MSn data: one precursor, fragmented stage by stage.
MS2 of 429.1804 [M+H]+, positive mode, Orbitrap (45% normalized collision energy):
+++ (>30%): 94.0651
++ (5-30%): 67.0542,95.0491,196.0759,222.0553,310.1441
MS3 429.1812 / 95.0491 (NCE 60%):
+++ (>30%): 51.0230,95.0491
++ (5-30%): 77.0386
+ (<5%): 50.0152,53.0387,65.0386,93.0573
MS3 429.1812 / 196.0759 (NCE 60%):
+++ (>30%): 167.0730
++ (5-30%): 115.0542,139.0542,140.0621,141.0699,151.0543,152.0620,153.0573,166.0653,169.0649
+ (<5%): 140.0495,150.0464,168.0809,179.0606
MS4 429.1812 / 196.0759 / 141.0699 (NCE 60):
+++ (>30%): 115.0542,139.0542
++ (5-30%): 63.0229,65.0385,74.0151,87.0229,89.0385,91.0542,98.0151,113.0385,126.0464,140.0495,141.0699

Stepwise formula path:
C26H25N2O4+, minus C20H18N2O3 gives C6H7O+
C26H25N2O4+, minus C13H15NO3 gives C13H10NO+, minus C2HNO gives C11H9+
What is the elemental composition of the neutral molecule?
C26H24N2O4
Propose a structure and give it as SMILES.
O=C(Nc1ccccc1)Nc1ccc(-c2ccc(C(=O)C3CCCC3C(=O)O)cc2)cc1
